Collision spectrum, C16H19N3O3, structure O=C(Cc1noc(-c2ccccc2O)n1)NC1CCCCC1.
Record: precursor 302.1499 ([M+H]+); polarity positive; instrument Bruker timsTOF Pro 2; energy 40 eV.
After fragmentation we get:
mass: 83.0858 93.0343 100.0511 120.0215 120.0453 121.0293 132.0451 145.0527 148.0402 160.0399 175.0509 177.0664 202.0620 203.0458
RA: 82 39 158 28 125 999 29 121 137 42 260 133 29 161
